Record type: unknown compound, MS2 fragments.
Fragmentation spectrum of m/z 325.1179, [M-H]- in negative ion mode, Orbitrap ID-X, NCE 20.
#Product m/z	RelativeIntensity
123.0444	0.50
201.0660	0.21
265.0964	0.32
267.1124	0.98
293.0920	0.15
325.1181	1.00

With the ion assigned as [M-H]-, the free molecule has mass 325.1179 + 1.0073 = 326.1252.
31 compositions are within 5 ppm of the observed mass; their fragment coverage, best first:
C10H22N4O6S -2.5 ppm, 100%
C15H22ClF3O2 -2.7 ppm, 100%
C18H18N2O4 -4.5 ppm, 100%
Candidate C18H18N2O4 preferred (-4.5 ppm, RDBE 11); candidates such as C10H22N4O6S achieve the same coverage only with more heteroatom kinds.
Main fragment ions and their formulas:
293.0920 C17H13N2O3-, loss of methanol (CH4O)
267.1124 C16H15N2O2-, loss of C2H2O2
265.0964 C16H13N2O2-, loss of C2H4O2
201.0660 C11H9N2O2-, loss of C7H8O2
123.0444 C7H7O2-, loss of C11H10N2O2
Fragment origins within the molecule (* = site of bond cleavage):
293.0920 *c1ccccc1OCC(=O)Nc1ccc2c(c1)CC(=O)N2C
201.0660 *CC(=O)Nc1ccc2c(c1)CC(=O)N2C
123.0444 *Oc1ccccc1OC
Result: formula C18H18N2O4, SMILES C1C(=O)N(C)c2ccc(NC(=O)COc3ccccc3OC)cc21
